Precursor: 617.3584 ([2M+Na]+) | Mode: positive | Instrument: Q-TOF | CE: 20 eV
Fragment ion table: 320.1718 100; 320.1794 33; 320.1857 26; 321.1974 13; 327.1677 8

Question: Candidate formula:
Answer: C18H23N3O
Question: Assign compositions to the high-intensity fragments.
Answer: 320.1718 C18H23N3NaO+
